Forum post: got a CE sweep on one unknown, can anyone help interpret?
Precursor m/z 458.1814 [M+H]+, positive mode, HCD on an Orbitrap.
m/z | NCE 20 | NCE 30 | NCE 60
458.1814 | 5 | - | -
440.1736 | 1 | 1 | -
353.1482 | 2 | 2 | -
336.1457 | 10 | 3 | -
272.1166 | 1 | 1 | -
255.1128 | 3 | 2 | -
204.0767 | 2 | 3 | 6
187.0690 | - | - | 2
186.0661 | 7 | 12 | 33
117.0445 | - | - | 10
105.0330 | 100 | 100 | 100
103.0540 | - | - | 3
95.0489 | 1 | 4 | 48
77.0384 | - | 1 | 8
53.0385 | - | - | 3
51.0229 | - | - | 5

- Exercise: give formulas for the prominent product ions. 186.0661 C10H8N3O+, 117.0445 C7H5N2+, 105.0330 C7H5O+
- Give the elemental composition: C25H23N5O4
- Propose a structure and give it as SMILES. COc1cc(NC(=O)c2nn(-c3ccccc3)nc2C)c(OC)cc1NC(=O)c1ccccc1
